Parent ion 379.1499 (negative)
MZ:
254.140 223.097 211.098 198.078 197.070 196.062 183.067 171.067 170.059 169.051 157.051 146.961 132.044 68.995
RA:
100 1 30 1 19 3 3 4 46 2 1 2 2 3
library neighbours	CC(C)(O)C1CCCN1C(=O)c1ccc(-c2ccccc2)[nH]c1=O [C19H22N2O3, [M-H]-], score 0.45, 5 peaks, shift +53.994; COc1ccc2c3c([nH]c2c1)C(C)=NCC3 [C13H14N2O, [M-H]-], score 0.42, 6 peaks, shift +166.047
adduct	[M-H]-
candidate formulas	C17H19F3N6O (-0.2 ppm), C15H29F4O2PS (+2.6 ppm), C20H18F2N6 (+2.8 ppm); 54 CHNOPSFCl formulas within 5 ppm
formula	C17H19F3N6O
fragments	254.140 C14H16N5-; 211.098 C12H11N4-; 170.059 C9H6N4-
smiles	CCC1CN(C(=O)NCC(F)(F)F)CC1c1cnc2cnc3[nH]ccc3n12
name	Upadacitinib
instrument	Orbitrap ID-X
collision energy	NCE 60
